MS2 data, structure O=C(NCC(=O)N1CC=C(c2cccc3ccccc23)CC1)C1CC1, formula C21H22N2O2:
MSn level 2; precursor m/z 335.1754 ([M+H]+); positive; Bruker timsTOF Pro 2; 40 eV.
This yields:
69.0335/32 (C4H5O+); 98.0601/26 (C5H8NO+); 115.0546/5; 126.0552/9 (C6H8NO2+); 128.0625/4 (C10H8+); 152.0633/6 (C12H8+); 165.0705/24 (C13H9+); 178.0785/100 (C14H10+); 181.1022/11 (C14H13+); 191.0864/5 (C15H11+); 192.0938/4 (C15H12+); 193.1018/88 (C15H13+); 208.1123/4 (C15H14N+)
CCS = 189.7
